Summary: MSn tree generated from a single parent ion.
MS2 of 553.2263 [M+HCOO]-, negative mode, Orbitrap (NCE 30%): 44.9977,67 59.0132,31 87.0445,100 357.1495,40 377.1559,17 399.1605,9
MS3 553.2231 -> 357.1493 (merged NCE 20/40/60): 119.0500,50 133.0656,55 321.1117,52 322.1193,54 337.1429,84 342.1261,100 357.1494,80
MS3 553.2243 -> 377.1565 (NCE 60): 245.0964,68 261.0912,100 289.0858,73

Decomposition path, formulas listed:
C28H35F2O9- -(C7H12O5)-> C21H23F2O4-
Formula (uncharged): C27H34F2O7
Assigned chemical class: Pregnane steroids
Give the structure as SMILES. CCCC(=O)OC1(C(=O)COC(C)=O)CCC2C3CC(F)C4=CC(=O)C=CC4(C)C3(F)C(O)CC21C
Compound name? difluprednate
